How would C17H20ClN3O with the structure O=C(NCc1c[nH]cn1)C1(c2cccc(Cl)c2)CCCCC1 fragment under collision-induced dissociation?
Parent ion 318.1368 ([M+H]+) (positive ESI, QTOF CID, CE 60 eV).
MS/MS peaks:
strong (>30%): 125.0156 [C7H6Cl+]
medium (5-30%): 81.0445 [C4H5N2+] 89.0384 [C7H5+] 115.0544 [C9H7+] 116.0622 [C9H8+]
weak (<5%): 98.9997 151.0314 [C9H8Cl+]
CCS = 178.9
